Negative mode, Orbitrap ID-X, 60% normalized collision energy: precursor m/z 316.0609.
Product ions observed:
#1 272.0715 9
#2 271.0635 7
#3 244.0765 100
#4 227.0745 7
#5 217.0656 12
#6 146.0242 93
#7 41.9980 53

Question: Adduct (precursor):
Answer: [M-H]-
Question: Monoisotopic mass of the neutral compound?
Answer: 317.0688
Question: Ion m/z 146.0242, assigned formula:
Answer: C8H4NO2-
Question: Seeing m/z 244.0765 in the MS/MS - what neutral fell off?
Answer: C2O3
Question: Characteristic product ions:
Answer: 41.9980 = cyanate
Question: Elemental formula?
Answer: C19H11NO4
Question: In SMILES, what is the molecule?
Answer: O=C(O)c1cc2ccccc2cc1N1C(=O)c2ccccc2C1=O
